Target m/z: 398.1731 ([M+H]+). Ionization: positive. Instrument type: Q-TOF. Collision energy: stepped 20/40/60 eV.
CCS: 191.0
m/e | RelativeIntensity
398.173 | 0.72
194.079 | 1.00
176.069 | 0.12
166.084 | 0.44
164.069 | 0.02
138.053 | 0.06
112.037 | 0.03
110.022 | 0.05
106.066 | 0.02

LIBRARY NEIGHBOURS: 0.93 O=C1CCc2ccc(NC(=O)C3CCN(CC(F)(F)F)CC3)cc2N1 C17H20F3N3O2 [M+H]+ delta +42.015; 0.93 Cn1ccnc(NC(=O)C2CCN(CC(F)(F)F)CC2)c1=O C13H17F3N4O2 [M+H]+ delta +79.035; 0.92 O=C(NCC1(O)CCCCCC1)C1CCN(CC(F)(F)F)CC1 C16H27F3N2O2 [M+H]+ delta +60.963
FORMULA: C16H26F3N3O3S
FRAGMENTS: 194.079 C8H11F3NO+, 176.069 C8H9F3N+, 166.084 C7H11F3N+, 138.053 C5H7F3N+, 110.022 C3H3F3N+
RDBE: 4
GROUPS: amide; tertiary amine; sulfonamide; piperidine; trifluoromethyl
SMILES: O=C(C1CCN(CC(F)(F)F)CC1)N1CC(S(=O)(=O)NC2CCCC2)C1
